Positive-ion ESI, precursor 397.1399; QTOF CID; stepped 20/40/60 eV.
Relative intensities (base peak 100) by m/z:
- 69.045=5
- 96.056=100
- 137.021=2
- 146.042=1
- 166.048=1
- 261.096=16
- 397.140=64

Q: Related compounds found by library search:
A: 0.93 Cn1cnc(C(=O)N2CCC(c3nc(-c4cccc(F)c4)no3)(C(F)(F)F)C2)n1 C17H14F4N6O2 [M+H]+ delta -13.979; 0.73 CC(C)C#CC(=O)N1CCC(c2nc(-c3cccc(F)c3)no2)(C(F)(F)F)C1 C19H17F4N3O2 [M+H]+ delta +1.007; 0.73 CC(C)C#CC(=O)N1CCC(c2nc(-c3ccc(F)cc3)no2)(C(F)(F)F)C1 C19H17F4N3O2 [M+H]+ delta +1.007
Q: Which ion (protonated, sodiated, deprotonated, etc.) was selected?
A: [M+H]+
Q: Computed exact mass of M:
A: 396.1322
Q: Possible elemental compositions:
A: C12H28ClF2N4O2PS (-0.2 ppm), C17H16F4N6O (+1.1 ppm), C22H21FN2O2S (+4.7 ppm), C18H24N2O6S (-7.3 ppm), C25H20N2OS (+7.5 ppm); 163 CHNOPSFCl formulas within 10 ppm
Q: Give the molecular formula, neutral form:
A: C17H16F4N6O
Q: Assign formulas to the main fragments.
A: 96.056 C4H6N3+
Q: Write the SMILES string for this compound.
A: Cn1ncc(CN2CCC(c3nc(-c4cccc(F)c4)no3)(C(F)(F)F)C2)n1
